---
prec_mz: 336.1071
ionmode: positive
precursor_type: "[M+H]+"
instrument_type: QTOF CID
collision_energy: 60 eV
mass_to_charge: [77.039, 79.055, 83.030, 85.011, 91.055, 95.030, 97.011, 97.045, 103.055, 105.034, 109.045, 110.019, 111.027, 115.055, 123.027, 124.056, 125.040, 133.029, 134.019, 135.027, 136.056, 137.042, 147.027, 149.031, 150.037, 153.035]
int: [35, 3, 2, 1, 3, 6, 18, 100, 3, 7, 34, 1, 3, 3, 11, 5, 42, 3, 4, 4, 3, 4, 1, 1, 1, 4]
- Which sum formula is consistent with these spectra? C17H18FNO3S
- Which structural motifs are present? carboxylic acid; alcohol; tertiary amine; benzene ring; pyrrolidine; thiophene; aryl fluoride
- Give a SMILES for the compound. O=C(O)C(c1ccccc1F)N1CC(CO)C(c2ccsc2)C1
